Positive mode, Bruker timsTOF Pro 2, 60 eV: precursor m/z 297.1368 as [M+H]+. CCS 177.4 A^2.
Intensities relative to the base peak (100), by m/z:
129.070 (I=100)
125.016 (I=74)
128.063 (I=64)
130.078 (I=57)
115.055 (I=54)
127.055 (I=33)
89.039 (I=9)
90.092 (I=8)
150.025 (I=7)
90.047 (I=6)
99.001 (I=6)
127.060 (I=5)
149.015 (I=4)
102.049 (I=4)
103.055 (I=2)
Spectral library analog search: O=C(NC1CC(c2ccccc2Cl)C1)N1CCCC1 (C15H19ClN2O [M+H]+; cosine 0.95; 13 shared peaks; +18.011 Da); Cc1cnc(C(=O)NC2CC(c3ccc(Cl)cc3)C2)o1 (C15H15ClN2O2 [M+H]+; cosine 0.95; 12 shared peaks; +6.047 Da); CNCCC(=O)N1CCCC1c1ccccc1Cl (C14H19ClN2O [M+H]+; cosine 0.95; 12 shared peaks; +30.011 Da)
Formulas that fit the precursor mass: C15H21ClN2O2 (+1.2 ppm), C14H21N2O3P (+1.8 ppm), C8H18ClFN8O (+6.5 ppm); 29 CHNOPSFCl formulas within 10 ppm
Molecular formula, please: C15H21ClN2O2
Product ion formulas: 130.078 C10H10+; 129.070 C10H9+; 128.063 C10H8+; 125.016 C7H6Cl+; 115.055 C9H7+
Any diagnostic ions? 125.016 = chlorobenzyl
Functional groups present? alcohol; urea; benzene ring; aryl chloride
Which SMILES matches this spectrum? CCC(CO)NC(=O)NC1CC(c2ccc(Cl)cc2)C1
